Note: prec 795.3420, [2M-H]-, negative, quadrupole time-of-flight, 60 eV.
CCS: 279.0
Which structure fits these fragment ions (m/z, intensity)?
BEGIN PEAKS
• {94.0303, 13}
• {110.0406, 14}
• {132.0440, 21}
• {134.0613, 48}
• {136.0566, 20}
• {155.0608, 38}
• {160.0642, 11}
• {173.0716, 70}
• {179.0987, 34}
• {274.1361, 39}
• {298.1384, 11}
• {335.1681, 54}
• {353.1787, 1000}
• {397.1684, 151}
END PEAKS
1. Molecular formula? C21H23FN4O3
2. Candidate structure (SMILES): O=C(O)c1ccc(C(=O)NC2(CN3CCN(c4ccc(F)cc4)CC3)CC2)nc1
